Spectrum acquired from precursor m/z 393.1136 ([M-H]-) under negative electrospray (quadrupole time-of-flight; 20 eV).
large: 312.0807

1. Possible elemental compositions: C19H18N6O2S (-0.8 ppm), C11H26Cl2FN6O2P (-1.8 ppm), C12H20F2N8OS2 (+9.9 ppm); 174 CHNOPSFCl formulas within 10 ppm
2. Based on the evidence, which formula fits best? C19H18N6O2S
3. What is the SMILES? COc1ccc(-c2nnc(SCc3c[nH]nn3)n2-c2ccc(OC)cc2)cc1
